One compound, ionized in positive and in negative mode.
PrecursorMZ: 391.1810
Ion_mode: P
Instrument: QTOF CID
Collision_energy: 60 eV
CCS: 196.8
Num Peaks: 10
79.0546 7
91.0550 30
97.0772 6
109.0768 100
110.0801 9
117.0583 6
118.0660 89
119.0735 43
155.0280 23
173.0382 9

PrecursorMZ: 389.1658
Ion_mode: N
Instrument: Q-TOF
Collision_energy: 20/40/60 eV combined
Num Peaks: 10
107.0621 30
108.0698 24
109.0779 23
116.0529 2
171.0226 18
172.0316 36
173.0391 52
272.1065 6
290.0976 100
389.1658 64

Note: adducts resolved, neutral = 390.1737 from 391.1810 as [M+H]+; 390.1731 from 389.1658 as [M-H]-.
Formula	C19H26N4O3S
Fragments	from the [M-H]- precursor, 290.0976 C14H16N3O2S-, 173.0391 C6H9N2O2S-, 109.0779 C6H9N2-, 108.0698 C6H8N2-, 107.0621 C6H7N2-
Smiles	CCC(C)NC(=O)Cn1nc(C)c(S(=O)(=O)N2CCc3ccccc32)c1C
